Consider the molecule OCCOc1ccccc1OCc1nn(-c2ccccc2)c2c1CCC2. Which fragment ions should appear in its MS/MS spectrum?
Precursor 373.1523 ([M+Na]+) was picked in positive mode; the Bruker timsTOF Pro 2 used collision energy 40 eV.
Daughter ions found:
above 30% of base peak:
131.0109, 176.0450
5-30%:
197.1080
below 5%:
328.1168, 373.1548, 220.0979
Collision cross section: 256.5
